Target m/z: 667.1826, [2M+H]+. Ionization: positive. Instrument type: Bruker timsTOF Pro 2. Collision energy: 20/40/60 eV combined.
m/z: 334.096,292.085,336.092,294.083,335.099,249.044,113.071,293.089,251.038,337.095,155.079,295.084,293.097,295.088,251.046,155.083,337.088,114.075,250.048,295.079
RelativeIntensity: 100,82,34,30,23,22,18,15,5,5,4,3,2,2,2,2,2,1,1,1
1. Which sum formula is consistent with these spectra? C16H16ClN3O3
2. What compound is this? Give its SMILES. CC(=O)N1CCN(C(=O)c2cc(-c3cccc(Cl)c3)on2)CC1
